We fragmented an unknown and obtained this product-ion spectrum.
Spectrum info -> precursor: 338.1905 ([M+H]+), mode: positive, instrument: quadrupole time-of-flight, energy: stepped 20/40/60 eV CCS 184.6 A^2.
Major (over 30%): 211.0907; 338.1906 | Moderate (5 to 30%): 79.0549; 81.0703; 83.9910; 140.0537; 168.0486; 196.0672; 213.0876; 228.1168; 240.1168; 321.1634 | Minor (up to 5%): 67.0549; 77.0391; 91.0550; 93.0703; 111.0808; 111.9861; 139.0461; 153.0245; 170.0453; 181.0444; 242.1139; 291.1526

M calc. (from [M+H]+): 338.1905 - 1.0073 = 337.1832 Da
A 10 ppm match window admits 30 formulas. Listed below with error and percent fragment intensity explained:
C17H27N3O2S +2.4 ppm, 97%
C10H24FN9OS +7.0 ppm, 98%
C12H25F2N7S -8.3 ppm, 89%
Result: C17H27N3O2S (+2.4 ppm, RDBE 6). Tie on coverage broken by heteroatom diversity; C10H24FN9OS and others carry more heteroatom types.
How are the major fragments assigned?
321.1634 C17H25N2O2S+, loss of ammonia (H3N)
240.1168 C11H18N3OS+, loss of C6H10O
228.1168 C10H18N3OS+, loss of C7H10O
211.0907 C10H15N2OS+, loss of C7H13NO
196.0672 C9H12N2OS+, loss of C8H16NO
168.0486 C8H10NOS+, loss of C9H18N2O
140.0537 C7H10NS+, loss of C10H18N2O2
83.9910 C3H2NS+, loss of C14H26N2O2
81.0703 C6H9+, loss of C11H19N3O2S
Assign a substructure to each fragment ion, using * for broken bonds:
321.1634 *CCN(C(=O)c1cnc(C(C)(C)C)s1)C1(CC*)CCOCC1
240.1168 *CNCCN(*)C(=O)c1cnc(C(C)(C)C)s1
228.1168 *NCCN(*)C(=O)c1cnc(C(C)(C)C)s1
211.0907 *CCN(*)C(=O)c1cnc(C(C)(C)C)s1
The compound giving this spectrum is 7-(2-tert-butyl-1,3-thiazole-5-carbonyl)-3-oxa-7,10-diazaspiro[5.6]dodecane, C17H27N3O2S, SMILES CC(C)(C)c1ncc(C(=O)N2CCNCCC23CCOCC3)s1.
